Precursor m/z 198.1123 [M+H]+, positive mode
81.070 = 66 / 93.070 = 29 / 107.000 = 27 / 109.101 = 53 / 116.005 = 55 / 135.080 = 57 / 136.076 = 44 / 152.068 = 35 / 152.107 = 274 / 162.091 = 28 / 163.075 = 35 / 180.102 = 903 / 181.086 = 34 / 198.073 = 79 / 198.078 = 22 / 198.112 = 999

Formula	C10H15NO3
Neutral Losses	H2O (water) to 180.102, CH2O2 (formic acid (or H2O + CO)) to 152.107
Smiles	O=C1CC(C(=O)O)C2CCCCC2N1
Instrument	Orbitrap ID-X
Collision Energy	NCE 20%
